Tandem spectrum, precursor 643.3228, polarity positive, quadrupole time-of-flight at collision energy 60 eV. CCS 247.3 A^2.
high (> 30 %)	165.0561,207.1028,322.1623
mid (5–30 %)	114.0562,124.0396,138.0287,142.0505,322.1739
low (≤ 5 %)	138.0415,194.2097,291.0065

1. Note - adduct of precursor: [2M+H]+
2. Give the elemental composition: C17H23NO5
3. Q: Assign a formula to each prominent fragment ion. 322.1623 C17H24NO5+, 207.1028 C12H15O3+, 165.0561 C9H9O3+, 142.0505 C6H8NO3+, 124.0396 C6H6NO2+, 114.0562 C5H8NO2+
4. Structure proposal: CCCOc1ccc(C(=O)N2CCC(C(=O)O)C2)cc1OCC
